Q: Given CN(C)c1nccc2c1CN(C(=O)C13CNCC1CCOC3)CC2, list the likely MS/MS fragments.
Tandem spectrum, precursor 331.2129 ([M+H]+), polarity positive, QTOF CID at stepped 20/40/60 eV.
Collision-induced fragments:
Big peaks at m/z 163.124, 331.214.
Mid-size peaks at m/z 82.065, 97.065, 118.065, 126.092, 147.092, 149.108, 161.108, 178.135.
Small peaks at m/z 79.054, 91.055, 94.065, 106.065, 108.081, 117.058, 120.080, 125.060, 154.087.
CCS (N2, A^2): 200.7
